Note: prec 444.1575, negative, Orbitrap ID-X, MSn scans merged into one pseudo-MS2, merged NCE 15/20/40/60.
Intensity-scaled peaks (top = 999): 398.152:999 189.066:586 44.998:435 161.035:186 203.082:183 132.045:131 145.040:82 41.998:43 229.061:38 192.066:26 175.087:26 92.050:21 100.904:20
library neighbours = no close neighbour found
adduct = [M+HCOO]-
formula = C21H22FN3O4
fragments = 398.152 C21H21FN3O4-, 189.066 C10H9N2O2-, 161.035 C8H5N2O2-
neutral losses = CH2O2 (formic acid from the adduct) to 398.152
diagnostic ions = 41.998 = cyanate
groups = amide, methoxy, benzene ring, pyrimidine, aryl fluoride
smiles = CCn1c(=O)c2ccccc2n(CC(=O)NC(C)c2cc(F)ccc2OC)c1=O
